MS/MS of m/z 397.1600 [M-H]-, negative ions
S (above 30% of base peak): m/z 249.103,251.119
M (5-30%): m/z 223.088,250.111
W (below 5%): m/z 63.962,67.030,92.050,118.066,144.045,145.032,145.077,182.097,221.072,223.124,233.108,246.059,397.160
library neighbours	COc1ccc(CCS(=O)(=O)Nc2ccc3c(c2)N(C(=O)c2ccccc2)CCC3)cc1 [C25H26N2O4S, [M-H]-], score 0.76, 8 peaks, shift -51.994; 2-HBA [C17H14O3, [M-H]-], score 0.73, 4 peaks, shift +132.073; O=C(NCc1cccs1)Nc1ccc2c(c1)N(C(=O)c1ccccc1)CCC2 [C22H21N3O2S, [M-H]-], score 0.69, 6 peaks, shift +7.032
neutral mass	398.1664
formula	C22H26N2O3S
fragments	251.119 C16H15N2O-; 250.111 C16H14N2O-; 249.103 C16H13N2O-; 223.124 C15H15N2-; 223.088 C14H11N2O-
smiles	O=C(c1ccccc1)N1CCCc2ccc(NS(=O)(=O)C3CCCCC3)cc21
instrument	Orbitrap ID-X
collision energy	NCE 60%
